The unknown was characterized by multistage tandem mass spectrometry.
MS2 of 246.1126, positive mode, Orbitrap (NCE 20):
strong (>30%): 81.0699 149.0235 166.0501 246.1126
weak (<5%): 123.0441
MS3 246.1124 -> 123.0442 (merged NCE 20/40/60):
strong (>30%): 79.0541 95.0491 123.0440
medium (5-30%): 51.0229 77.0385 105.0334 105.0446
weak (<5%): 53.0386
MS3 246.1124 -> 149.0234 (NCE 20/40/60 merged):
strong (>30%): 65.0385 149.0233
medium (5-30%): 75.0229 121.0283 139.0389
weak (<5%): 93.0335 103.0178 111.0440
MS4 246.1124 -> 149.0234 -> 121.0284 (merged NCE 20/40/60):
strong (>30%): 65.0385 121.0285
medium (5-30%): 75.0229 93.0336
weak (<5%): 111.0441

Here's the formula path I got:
C14H16NO3+ -(C7H9NO)-> C7H7O2+
C14H16NO3+ -(C6H11N)-> C8H5O3+ -(CO)-> C7H5O2+
1. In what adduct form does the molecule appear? [M+H]+
2. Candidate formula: C14H15NO3
3. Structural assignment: O=C(O)c1cccc(C(=O)NC2CC=CCC2)c1
4. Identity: 3-[(cyclohex-3-en-1-yl)carbamoyl]benzoic acid
